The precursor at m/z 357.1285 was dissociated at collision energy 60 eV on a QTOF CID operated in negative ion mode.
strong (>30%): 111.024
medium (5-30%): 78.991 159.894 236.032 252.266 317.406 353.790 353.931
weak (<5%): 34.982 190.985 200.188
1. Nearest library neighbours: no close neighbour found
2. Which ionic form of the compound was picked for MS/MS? [M-H]-
3. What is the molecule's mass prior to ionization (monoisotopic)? 358.1363
4. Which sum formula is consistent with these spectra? C16H23FN2O4S
5. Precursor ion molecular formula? C16H22FN2O4S-
6. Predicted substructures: sulfone; urea; benzene ring; aryl fluoride
7. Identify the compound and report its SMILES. CCC(CNC(=O)N1CCS(=O)(=O)CC1C)Oc1cccc(F)c1
